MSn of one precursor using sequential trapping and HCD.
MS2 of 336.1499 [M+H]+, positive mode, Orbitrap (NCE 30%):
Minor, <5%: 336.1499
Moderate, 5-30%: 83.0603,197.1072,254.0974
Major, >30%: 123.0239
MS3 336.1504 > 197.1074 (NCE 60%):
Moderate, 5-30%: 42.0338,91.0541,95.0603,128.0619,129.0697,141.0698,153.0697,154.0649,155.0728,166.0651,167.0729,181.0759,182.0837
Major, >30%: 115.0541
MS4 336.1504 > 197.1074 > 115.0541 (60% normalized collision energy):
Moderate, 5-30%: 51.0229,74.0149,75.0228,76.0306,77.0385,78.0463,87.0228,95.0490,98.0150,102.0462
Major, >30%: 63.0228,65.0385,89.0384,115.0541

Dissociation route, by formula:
C20H19FN3O+ -(C7H6FNO)-> C13H13N2+ -(C4H6N2)-> C9H7+
formula: C20H18FN3O
smiles: c12ccccc1C(c1cnn(C)c1)CN(C(=O)c1ccccc1F)C2
